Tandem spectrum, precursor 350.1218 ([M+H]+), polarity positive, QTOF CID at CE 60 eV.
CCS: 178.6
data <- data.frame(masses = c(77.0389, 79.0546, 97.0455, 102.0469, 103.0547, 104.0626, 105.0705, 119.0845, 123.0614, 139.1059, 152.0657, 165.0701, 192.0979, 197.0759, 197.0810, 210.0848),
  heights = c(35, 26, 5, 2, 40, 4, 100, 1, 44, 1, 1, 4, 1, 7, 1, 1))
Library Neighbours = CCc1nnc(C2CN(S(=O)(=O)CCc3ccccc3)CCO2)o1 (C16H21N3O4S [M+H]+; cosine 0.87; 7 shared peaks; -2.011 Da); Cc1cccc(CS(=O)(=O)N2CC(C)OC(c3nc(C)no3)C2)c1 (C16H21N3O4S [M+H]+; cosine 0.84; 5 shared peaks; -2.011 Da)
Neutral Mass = 349.1148
Formula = C18H20FNO3S
Fragments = 123.0614 C8H8F+; 103.0547 C8H7+; 77.0389 C6H5+
Smiles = c1ccc(CS(=O)(=O)CC(=O)NCc2ccc(C)c(F)c2)cc1C
